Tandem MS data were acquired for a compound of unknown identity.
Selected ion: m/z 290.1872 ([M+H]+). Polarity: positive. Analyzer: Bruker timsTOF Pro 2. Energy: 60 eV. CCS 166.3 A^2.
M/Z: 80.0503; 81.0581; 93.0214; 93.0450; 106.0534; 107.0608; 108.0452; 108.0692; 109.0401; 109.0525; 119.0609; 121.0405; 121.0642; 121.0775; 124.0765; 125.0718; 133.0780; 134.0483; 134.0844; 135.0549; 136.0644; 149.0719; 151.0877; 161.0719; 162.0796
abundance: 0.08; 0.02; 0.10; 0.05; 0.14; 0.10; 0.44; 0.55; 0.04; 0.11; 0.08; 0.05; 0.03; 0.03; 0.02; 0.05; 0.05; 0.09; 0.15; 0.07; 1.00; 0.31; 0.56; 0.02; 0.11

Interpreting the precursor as [M+H]+ gives M = 290.1872 - 1.0073, i.e. 289.1799 Da.
10 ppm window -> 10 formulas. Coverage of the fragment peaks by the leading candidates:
C9H23N9S +0.7 ppm, 46%
C16H23N3O2 +3.1 ppm, 100%
C11H24ClN7 +6.1 ppm, 82%
C9H20FN9O +8.4 ppm, 89%
C16H23N3O2 is favoured by the fragmentation data (+3.1 ppm; RDBE 7).
How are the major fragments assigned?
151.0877 C8H11N2O+, loss of C8H13NO
149.0719 C8H9N2O+, loss of C8H15NO
136.0644 C7H8N2O+, loss of C9H16NO
134.0844 C8H10N2+, loss of C8H14NO2
108.0692 C6H8N2+, loss of C10H16NO2
108.0452 C6H6NO+, loss of C10H18N2O
106.0534 C6H6N2+, loss of C10H18NO2
Record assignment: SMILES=COc1ccc(N2CCN(C(=O)C(C)C3CC3)CC2)nc1; formula=C16H23N3O2
